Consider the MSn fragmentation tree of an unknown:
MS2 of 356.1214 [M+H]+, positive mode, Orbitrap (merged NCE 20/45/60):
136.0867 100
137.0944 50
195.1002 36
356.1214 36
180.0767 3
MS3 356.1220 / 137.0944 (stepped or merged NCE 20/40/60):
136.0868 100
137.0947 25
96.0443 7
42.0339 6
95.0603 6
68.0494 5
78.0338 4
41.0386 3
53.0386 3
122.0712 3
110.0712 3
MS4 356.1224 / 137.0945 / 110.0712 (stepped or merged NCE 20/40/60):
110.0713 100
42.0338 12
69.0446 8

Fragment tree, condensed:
C16H17F3N3O3+, minus C9H6F3O3 gives C7H11N3+, minus C2H3 gives C5H8N3+
So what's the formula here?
C16H16F3N3O3
Propose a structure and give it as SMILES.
COC(=O)C1CCc2nnc(COc3cccc(C(F)(F)F)c3)n2C1
